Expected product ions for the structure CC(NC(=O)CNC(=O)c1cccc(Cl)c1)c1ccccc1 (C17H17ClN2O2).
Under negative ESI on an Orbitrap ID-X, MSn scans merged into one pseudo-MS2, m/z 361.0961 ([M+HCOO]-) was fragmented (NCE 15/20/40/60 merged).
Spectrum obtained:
mz: [315.0894, 203.0822, 194.0011, 168.0220, 150.0115, 111.0006, 98.0120, 41.9983]
int: [100, 12, 5, 8, 6, 7, 5, 11]
ion: ["C17H16ClN2O2-", "C11H11N2O2-", "C9H5ClNO2-", "C8H7ClNO-", "C8H5ClN-", "C6H4Cl-", "C3H2N2O2-", "CNO-"]
